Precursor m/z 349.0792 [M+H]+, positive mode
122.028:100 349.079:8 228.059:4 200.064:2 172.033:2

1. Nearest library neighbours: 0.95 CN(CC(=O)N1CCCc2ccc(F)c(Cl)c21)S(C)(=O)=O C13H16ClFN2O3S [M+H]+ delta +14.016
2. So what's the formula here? C14H18ClFN2O3S
3. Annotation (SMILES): CS(=O)(=O)N(C)CC(=O)N1CCCc2c(C)c(F)cc(Cl)c21
4. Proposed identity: N-[2-(8-chloro-6-fluoro-5-methyl-1,2,3,4-tetrahydroquinolin-1-yl)-2-oxoethyl]-N-methylmethanesulfonamide
5. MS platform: Bruker timsTOF Pro 2
6. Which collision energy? 20/40/60 eV combined
7. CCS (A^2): 172.7
